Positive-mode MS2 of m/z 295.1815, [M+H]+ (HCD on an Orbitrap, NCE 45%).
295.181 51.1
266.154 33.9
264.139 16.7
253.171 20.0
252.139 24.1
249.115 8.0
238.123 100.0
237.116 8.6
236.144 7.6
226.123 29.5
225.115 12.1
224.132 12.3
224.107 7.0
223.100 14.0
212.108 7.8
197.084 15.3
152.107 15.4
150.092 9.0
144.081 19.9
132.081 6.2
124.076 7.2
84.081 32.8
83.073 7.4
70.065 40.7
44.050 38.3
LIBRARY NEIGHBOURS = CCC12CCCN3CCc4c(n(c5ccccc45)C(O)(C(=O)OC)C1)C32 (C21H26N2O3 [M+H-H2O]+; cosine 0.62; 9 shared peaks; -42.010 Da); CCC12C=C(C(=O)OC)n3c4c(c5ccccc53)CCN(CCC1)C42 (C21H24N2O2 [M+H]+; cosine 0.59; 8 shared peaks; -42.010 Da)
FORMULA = C19H22N2O
FRAGMENTS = 238.123 C16H16NO+, 70.065 C4H8N+, 44.050 C2H6N+
RDBE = 10
NP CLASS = Alkaloids; Tryptophan alkaloids
GROUPS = tertiary amine, benzene ring, indole, piperidine
NAME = eburnamonine
SMILES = CCC12CCCN3CCc4c(n(c5ccccc45)C(=O)C1)C32
REPORTED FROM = Kopsia griffithii, Kopsia pauciflora, Kopsia larutensis, among others
